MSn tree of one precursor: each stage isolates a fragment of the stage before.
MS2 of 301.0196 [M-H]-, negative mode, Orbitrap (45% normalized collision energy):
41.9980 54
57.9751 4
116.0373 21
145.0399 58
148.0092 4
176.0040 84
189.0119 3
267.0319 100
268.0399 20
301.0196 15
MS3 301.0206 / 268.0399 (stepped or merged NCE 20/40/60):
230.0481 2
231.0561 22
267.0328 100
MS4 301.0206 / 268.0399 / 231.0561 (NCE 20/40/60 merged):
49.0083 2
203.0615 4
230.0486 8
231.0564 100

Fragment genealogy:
C15H10ClN2OS-, minus HS gives C15H9ClN2O-, minus ClH2 gives C15H7N2O-
Predicted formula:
C15H11ClN2OS
Output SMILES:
O=c1nc(SCc2cccc(Cl)c2)[nH]c2ccccc12
